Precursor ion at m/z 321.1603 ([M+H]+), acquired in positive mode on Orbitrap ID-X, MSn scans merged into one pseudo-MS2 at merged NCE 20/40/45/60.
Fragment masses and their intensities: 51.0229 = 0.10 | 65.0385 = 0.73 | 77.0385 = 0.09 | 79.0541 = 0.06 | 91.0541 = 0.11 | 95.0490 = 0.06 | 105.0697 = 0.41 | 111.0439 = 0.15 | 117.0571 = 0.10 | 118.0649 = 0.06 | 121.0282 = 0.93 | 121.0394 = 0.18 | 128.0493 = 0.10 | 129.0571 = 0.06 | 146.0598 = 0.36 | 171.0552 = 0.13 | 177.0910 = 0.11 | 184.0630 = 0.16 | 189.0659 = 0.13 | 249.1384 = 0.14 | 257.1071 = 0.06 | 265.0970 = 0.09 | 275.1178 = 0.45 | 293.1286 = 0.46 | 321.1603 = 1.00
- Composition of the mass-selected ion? C20H21N2O2+
- Write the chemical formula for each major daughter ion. 293.1286 C18H17N2O2+; 275.1178 C18H15N2O+; 121.0282 C7H5O2+; 105.0697 C8H9+; 65.0385 C5H5+
- Candidate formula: C20H20N2O2
- Can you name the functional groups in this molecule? amide, benzene ring, pyridine
- Give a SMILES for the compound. CC(C)COc1ccc(C(=O)Nc2cccc3ncccc23)cc1
